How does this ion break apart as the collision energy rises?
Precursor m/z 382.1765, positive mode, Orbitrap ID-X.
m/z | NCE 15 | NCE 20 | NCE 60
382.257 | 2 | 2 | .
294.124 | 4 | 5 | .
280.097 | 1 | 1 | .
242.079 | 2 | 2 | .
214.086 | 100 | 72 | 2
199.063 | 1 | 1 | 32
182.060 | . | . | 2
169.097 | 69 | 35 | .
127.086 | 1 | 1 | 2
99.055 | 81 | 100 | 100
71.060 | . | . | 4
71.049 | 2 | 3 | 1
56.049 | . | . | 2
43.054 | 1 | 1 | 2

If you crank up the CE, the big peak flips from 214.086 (C13H12NO2+) to 99.055 (C4H7N2O+).
adduct: [M+H]+
fragments: 214.086 C13H12NO2+, 199.063 C12H9NO2+, 169.097 C8H13N2O2+, 99.055 C4H7N2O+
formula: C21H23N3O4
smiles: c1(NC(=O)CC(C)=NNC(=O)C(C)C)cc2oc3ccccc3c2cc1OC
